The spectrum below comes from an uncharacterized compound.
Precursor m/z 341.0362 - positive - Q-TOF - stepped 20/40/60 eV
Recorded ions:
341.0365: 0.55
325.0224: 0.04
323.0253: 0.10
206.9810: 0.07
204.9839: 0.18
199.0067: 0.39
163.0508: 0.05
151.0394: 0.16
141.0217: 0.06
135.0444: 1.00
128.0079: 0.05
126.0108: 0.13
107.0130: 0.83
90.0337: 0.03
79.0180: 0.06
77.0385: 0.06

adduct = [M+H]+
formula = C14H13ClN2O4S
name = N-[(3-chloropyridin-2-yl)methyl]-2,3-dihydro-1,4-benzodioxine-6-sulfonamide
smiles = O=S(=O)(NCc1ncccc1Cl)c1ccc2c(c1)OCCO2
